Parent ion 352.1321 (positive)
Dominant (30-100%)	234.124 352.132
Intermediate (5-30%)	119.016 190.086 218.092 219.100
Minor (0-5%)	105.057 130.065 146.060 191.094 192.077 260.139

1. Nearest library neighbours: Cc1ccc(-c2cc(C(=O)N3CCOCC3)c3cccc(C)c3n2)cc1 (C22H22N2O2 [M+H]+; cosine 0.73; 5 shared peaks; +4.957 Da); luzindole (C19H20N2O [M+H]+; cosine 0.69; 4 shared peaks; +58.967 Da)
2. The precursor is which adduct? [M+H]+
3. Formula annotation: C16H21N3O4S
4. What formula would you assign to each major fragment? 260.139 C14H18N3O2+, 234.124 C12H16N3O2+, 219.100 C11H13N3O2+, 218.092 C11H12N3O2+, 192.077 C9H10N3O2+, 119.016 C4H7O2S+
5. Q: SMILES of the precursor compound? COC(=O)c1cc(C(C)C)nc2c1c(C)nn2C1CCS(=O)(=O)C1
6. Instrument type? Orbitrap ID-X, MSn scans merged into one pseudo-MS2
7. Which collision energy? stepped or merged NCE 20/40/45/60
